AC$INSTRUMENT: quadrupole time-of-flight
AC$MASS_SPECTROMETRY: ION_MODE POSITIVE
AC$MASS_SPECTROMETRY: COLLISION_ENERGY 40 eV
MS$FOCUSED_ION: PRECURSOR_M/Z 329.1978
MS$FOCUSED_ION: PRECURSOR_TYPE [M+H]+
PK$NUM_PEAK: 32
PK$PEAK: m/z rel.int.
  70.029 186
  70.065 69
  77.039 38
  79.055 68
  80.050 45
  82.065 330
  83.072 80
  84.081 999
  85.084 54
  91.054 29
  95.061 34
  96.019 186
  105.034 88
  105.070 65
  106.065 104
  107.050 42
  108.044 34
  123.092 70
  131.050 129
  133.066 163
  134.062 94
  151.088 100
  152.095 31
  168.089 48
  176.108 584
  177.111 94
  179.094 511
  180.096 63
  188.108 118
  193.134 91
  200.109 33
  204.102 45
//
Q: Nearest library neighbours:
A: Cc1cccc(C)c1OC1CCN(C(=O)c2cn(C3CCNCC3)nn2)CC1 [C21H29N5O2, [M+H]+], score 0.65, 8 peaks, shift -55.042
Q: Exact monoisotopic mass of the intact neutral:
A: 328.1899
Q: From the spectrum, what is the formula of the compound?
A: C18H24N4O2
Q: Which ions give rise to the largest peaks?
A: 179.094 C8H11N4O+; 176.108 C11H14NO+; 133.066 C9H9O+; 131.050 C9H7O+; 96.019 C3H2N3O+; 84.081 C5H10N+; 82.065 C5H8N+; 70.029 C3H4NO+
Q: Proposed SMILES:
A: CC(C)(C)n1cc(C(=O)N2CCCC2COc2ccccc2)nn1
Q: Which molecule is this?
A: 1-tert-butyl-4-[(2S)-2-(phenoxymethyl)pyrrolidine-1-carbonyl]-1H-1,2,3-triazole
